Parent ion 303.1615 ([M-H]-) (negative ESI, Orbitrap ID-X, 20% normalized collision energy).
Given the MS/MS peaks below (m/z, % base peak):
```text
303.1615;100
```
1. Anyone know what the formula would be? C19H20N4
